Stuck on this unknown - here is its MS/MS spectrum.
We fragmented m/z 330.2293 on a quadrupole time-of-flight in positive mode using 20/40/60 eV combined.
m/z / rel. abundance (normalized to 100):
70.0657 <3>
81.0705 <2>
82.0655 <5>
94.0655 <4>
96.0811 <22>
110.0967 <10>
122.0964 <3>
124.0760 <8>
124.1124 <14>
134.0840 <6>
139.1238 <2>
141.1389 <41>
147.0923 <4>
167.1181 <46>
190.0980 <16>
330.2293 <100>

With [M+H]+ as the ion type, we get M = 330.2293 - 1.0073 = 329.2220.
We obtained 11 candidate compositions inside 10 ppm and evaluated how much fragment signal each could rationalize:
C18H27N5O +1.4 ppm, 100%
C15H28FN5O2 -2.1 ppm, 89%
C16H32N3O2P -3.6 ppm, 89%
C15H31N5OS -8.8 ppm, 89%
Selected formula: C18H27N5O (error +1.4 ppm, RDBE 8).
Fragment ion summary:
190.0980 C10H12N3O+, loss of C8H16N2
167.1181 C9H15N2O+, loss of C9H13N3
141.1389 C8H17N2+, loss of C10H11N3O
124.1124 C8H14N+, loss of C10H14N4O
96.0811 C6H10N+, loss of C12H18N4O
Annotation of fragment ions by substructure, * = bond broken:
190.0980 *C(=O)NCCc1cnc(C2CC2)nc1
167.1181 *C(=O)N1CCC2CCN(C)CC21
141.1389 *N1CCC2CCN(C)CC21
124.1124 *CCC1CCN(C)CC1*
The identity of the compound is CN1CCC2CCN(C(=O)NCCc3cnc(C4CC4)nc3)C2C1, formula C18H27N5O.
